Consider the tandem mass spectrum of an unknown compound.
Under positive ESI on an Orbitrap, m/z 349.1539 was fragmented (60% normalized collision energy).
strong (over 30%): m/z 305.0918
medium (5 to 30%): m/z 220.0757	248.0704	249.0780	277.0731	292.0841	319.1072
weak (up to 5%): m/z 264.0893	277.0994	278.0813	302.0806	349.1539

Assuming [M+H]+, subtracting the adduct gives 349.1539 - 1.0073 = 348.1466 Da for the neutral.
My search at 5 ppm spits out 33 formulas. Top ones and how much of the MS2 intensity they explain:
C13H24N4O5S -0.3 ppm, 88%
C13H21F5N2O3 -1.8 ppm, 96%
C21H20N2O3 -2.2 ppm, 96%
Rather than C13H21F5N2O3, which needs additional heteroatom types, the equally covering C21H20N2O3 is selected (-2.2 ppm, RDBE 13).
Candidate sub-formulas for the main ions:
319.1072 C19H15N2O3+, loss of C2H6
305.0918 C18H13N2O3+, loss of C3H8
292.0841 C17H12N2O3+, loss of C4H9
278.0813 C17H12NO3+, loss of C4H9N
277.0731 C17H11NO3+, loss of C4H10N
264.0893 C16H12N2O2+, loss of C5H9O
249.0780 C16H11NO2+, loss of C5H10NO
248.0704 C16H10NO2+, loss of C5H11NO
220.0757 C15H10NO+, loss of C6H11NO2
The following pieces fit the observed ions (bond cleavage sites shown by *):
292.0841 *N(*)c1cc2oc(=O)c(-c3nc4ccccc4o3)cc2cc1C
278.0813 *c1cc2oc(=O)c(-c3nc4ccccc4o3)cc2cc1C
277.0731 *c1cc2oc(=O)c(-c3nc4ccccc4o3)cc2cc1C
Final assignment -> EMI56, C21H20N2O3, CCN(CC)c1cc2oc(=O)c(-c3nc4ccccc4o3)cc2cc1C
